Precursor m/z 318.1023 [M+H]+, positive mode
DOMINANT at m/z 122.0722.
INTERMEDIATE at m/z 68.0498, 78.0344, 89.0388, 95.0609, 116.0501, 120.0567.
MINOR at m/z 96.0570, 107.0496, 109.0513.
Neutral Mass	317.0946
Candidate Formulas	C14H15N5O2S (+1.2 ppm), C13H20ClN3O2S (-4.6 ppm), C13H20Cl2F3N (+8.0 ppm), C14H20FNO2S2 (+9.7 ppm); 54 CHNOPSFCl formulas within 10 ppm
Formula	C14H15N5O2S
Fragments	122.0722 C6H8N3+; 89.0388 C7H5+; 68.0498 C4H6N+
Smiles	Cc1cccc(S(=O)(=O)NC2CCCn3ncnc32)c1C#N
Instrument	Bruker timsTOF Pro 2
Collision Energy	60 eV
Ccs	165.7
